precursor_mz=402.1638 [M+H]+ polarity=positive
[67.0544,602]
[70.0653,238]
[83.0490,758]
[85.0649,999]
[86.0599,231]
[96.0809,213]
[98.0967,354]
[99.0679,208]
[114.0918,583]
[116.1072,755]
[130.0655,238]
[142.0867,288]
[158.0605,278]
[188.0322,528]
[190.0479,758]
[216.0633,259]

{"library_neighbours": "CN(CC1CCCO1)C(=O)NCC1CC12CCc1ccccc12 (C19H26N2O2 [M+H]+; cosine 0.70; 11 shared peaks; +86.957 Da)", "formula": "C18H22F3N3O4", "groups": "lactam; urea; benzene ring; trifluoromethyl", "smiles": "c1ccc(N2CCC(NC(=O)N(C)C3CCCOC3)C2=O)cc1OC(F)(F)F", "name": "1-methyl-1-(oxan-3-yl)-3-{2-oxo-1-[3-(trifluoromethoxy)phenyl]pyrrolidin-3-yl}urea", "instrument": "Bruker timsTOF Pro 2", "collision_energy": "60 eV", "ccs": "192.4"}
